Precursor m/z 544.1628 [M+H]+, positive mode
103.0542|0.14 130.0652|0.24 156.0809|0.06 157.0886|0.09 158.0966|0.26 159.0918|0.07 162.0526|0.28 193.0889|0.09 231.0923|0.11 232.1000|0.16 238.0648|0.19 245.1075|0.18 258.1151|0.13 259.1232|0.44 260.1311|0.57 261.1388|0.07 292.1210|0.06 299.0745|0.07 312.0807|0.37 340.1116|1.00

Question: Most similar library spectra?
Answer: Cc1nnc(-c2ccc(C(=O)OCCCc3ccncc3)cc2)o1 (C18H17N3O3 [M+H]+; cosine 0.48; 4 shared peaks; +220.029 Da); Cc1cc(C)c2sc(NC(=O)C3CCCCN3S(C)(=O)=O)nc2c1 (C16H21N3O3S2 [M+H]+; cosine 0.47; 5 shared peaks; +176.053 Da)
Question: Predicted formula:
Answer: C26H24F3N5O3S
Question: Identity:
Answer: PTUPB
Question: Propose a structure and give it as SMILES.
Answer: NS(=O)(=O)c1ccc(-n2nc(CCCNC(=O)Nc3ccc(C(F)(F)F)cc3)cc2-c2ccccc2)cc1
Question: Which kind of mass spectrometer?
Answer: Orbitrap ID-X
Question: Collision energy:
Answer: NCE 60%
